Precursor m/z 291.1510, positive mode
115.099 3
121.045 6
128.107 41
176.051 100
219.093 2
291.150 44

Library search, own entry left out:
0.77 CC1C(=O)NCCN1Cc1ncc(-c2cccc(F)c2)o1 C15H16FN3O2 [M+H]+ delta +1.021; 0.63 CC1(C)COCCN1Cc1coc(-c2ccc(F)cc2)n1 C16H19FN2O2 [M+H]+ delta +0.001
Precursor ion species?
[M+H]+
MONOISOTOPIC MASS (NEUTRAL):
290.1431
Formulas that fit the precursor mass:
C16H19FN2O2 (+2.3 ppm), C11H20ClFN6 (+5.2 ppm), C19H18N2O (+6.2 ppm), C9H16F2N8O (+7.6 ppm); 19 CHNOPSFCl formulas within 10 ppm
From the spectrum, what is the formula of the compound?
C16H19FN2O2
Can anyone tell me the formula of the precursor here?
C16H20FN2O2+
Top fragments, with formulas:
176.051 C10H7FNO+, 128.107 C7H14NO+, 115.099 C6H13NO+
What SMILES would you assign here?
CC1(C)CN(Cc2ncc(-c3ccc(F)cc3)o2)CCO1
Instrument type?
Bruker timsTOF Pro 2
CE:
20 eV
CCS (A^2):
171.1
